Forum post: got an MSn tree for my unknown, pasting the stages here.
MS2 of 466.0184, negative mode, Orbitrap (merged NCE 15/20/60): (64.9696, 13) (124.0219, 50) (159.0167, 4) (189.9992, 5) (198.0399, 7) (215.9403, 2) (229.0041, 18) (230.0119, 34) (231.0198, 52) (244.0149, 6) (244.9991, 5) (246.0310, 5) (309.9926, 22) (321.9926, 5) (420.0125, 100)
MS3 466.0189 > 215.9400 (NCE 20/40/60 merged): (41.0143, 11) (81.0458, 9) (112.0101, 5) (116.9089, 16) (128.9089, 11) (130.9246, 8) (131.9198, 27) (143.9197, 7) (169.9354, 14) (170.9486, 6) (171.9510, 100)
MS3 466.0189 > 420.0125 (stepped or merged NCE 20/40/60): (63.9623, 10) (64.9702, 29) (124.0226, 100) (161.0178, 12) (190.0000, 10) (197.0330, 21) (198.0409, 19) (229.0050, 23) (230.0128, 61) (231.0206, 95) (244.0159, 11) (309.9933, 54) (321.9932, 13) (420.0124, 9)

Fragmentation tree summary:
C16H15F3N3O4S3- -(CH2O2)-> C15H13F3N3O2S3-
adduct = [M+HCOO]-
formula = C15H14F3N3O2S3
smiles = Cc1sc(-c2cc(C(F)(F)F)[nH]n2)cc1S(=O)(=O)NCCc1cccs1
name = 2-METHYL-N-[2-(THIOPHEN-2-YL)ETHYL]-5-[5-(TRIFLUOROMETHYL)-1H-PYRAZOL-3-YL]THIOPHENE-3-SULFONAMIDE
